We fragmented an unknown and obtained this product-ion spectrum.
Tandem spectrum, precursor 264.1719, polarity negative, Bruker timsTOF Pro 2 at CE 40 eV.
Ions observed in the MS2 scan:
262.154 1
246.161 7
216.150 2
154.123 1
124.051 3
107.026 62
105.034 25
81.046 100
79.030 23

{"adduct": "[M-H]-", "formula": "C14H23N3O2", "smiles": "C1CCCCC1C(C)(CO)NC(=O)Cc1ccn[nH]1"}
